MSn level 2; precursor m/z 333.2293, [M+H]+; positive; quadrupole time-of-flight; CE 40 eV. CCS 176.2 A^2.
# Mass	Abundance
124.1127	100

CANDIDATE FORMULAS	C18H28N4O2 (+2.4 ppm), C16H33N2O3P (-2.6 ppm), C13H28F4N4O (+6.3 ppm), C11H25FN10O (+7.0 ppm); 15 CHNOPSFCl formulas within 10 ppm
FORMULA	C18H28N4O2
FRAGMENTS	124.1127 C8H14N+
RDBE	7
SMILES	Cn1cc(C2(C)CN(C(=O)C(C3CC3)N3CCCC3)CCO2)cn1
